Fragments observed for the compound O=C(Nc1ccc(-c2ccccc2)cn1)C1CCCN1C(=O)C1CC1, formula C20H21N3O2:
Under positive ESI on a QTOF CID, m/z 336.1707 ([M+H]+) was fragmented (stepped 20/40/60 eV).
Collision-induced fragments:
69.034:8 [C4H5O+]
70.066:89 [C4H8N+]
138.092:100 [C8H12NO+]
154.066:5 [C11H8N+]
166.087:43 [C9H12NO2+]
171.092:10 [C11H11N2+]
221.108:4 [C15H13N2+]
268.145:2 [C16H18N3O+]
318.161:7 [C20H20N3O+]
336.172:50 [C20H22N3O2+]
